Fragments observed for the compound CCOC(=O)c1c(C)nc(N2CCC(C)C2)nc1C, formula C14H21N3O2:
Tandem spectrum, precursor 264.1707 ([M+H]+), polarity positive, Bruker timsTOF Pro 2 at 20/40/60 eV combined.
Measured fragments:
MINOR [below 5%]: m/z 150.0666 [C7H8N3O+]	168.0772
INTERMEDIATE [5-30%]: m/z 108.0449	162.0665 [C8H8N3O+]	218.1292 [C12H16N3O+]	234.1240 [C12H16N3O2+]
DOMINANT [above 30% of base peak]: m/z 180.0772 [C8H10N3O2+]	236.1397 [C12H18N3O2+]	264.1719 [C14H22N3O2+]
Collision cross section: 165.3
